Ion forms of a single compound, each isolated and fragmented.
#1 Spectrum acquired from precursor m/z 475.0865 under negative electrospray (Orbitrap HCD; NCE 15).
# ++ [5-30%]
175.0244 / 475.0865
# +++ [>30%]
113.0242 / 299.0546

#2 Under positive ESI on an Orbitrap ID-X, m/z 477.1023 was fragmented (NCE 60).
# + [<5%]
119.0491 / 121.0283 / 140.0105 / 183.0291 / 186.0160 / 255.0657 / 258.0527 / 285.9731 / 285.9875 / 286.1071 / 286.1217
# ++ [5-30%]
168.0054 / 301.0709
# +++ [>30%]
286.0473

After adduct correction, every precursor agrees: 476.0938 from 475.0865 as [M-H]-, 476.0950 from 477.1023 as [M+H]+.
Formula	C22H20O12
Fragments	from the [M+H]+ precursor, 301.0709 C16H13O6+, 286.0473 C15H10O6+
Class	Flavonoid glycosides
Smiles	COc1c(OC2OC(C(=O)O)C(O)C(O)C2O)cc2oc(-c3ccccc3O)cc(=O)c2c1O
